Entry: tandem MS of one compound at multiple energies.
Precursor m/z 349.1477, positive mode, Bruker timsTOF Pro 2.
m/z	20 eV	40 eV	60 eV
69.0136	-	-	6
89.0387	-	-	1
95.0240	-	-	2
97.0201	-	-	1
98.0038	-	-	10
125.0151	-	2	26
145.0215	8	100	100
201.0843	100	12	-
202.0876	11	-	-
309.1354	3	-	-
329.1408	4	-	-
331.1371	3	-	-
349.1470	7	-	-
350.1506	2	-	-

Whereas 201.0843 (C9H11F2N2O+) is the most intense fragment under gentle conditions, 145.0215 (C5H3F2N2O+) prevails under harsh ones.
What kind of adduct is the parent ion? [M+H]+
What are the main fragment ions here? 201.0843 C9H11F2N2O+; 145.0215 C5H3F2N2O+; 125.0151 C5H2FN2O+
Molecular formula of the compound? C17H18F2N4O2
Proposed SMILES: CC(C)Cn1ncc(C(=O)Nc2cccc3c2C(=O)NC3)c1C(F)F
What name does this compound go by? 5-(difluoromethyl)-1-(2-methylpropyl)-N-(3-oxo-2,3-dihydro-1H-isoindol-4-yl)-1H-pyrazole-4-carboxamide
